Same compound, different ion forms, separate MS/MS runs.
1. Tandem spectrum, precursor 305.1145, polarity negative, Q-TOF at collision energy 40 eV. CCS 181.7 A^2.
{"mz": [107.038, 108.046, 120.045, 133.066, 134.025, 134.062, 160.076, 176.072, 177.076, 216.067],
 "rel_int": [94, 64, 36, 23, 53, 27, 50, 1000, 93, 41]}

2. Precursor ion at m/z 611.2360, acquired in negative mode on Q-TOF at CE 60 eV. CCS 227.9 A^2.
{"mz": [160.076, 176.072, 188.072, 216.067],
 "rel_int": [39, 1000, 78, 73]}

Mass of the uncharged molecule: 306.1218 from 305.1145 as [M-H]-, 306.1216 from 611.2360 as [2M-H]-.
{"formula": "C15H18N2O5", "fragments": "from the [M-H]- precursor, 176.072 C10H10NO2-, 160.076 C10H10NO-, 134.025 C7H4NO2-, 108.046 C6H6NO-, 107.038 C6H5NO-", "smiles": "CN(CC(=O)O)C(=O)COc1ccc(N2CCCC2=O)cc1"}
